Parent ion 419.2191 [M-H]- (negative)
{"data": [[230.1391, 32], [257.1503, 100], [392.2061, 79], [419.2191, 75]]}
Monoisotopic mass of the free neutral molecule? 420.2274
Elemental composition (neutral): C23H28N6O2
So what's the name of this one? 3-(4-METHOXYPHENYL)-N-{1-[5-(4-METHYLPIPERIDIN-1-YL)PYRIMIDIN-4-YL]-1H-PYRAZOL-4-YL}PROPANAMIDE
Elucidated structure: COc1ccc(CCC(=O)Nc2cnn(-c3ncncc3N3CCC(C)CC3)c2)cc1
Instrument: Orbitrap ID-X
Collision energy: NCE 30
